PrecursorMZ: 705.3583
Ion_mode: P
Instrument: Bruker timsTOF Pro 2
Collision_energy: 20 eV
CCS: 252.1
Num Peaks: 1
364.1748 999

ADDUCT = [2M+Na]+
FORMULA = C18H23N5O2
FRAGMENTS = 364.1748 C18H23N5NaO2+
